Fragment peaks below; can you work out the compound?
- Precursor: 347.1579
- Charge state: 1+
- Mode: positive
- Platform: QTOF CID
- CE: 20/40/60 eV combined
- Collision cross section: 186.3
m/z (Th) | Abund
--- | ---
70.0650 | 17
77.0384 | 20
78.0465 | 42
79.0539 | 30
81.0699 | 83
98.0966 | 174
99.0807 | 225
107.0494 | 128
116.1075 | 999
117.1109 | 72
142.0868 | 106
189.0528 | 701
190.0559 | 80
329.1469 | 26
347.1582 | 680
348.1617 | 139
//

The [M+H]+ assignment implies a neutral mass of 347.1579 - 1.0073 = 346.1506 Da.
Formula: C16H21F3N2O3, +0.6 ppm, RDBE 6 (one of 66 candidates at 10 ppm).
Product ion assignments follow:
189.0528 C9H8F3O+, loss of C7H14N2O2
142.0868 C7H12NO2+, loss of C9H10F3NO
116.1075 C6H14NO+, loss of C10H8F3NO2
107.0494 C7H7O+, loss of C9H15F3N2O2; hydroxybenzyl
99.0807 C6H11O+, loss of C10H11F3N2O2
98.0966 C6H12N+, loss of C10H10F3NO3
81.0699 C6H9+, loss of C10H13F3N2O3
Explained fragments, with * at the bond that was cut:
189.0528 *Cc1ccc(OCC(F)(F)F)cc1
142.0868 *C(=O)N1CCCC1(C)CO
116.1075 *N1CCCC1(C)CO
99.0807 *CCCC(*)(C)CO
Formula C16H21F3N2O3 - structure CC1(CO)CCCN1C(=O)NCc1ccc(OCC(F)(F)F)cc1.
